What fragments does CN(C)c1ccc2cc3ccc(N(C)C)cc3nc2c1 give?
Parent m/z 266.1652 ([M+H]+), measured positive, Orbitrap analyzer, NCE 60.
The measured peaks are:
250.134 / 100 C16H16N3+; 266.166 / 17 C17H20N3+; 222.116 / 10 C15H14N2+; 251.142 / 4 C16H17N3+; 223.123 / 4 C15H15N2+
